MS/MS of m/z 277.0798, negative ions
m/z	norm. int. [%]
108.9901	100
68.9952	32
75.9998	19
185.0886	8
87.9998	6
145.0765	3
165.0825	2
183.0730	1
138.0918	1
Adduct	[M-H]-
Neutral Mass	278.0878
Candidate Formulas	C6H14ClF3N6O (+0.4 ppm), C9H10N8O3 (-1.8 ppm), C8H18Cl2F2N4 (-2.1 ppm), C11H13F3N2O3 (-2.7 ppm), C11H16ClF5 (+3.6 ppm); 17 CHNOPSFCl formulas within 5 ppm
Formula	C11H13F3N2O3
Fragments	185.0886 C9H11F2N2-, 68.9952 CF3-
Smiles	O=C(O)c1oc(N2CCCC(C)C2)nc1C(F)(F)F
Instrument	Orbitrap ID-X
Collision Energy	60% (normalized)
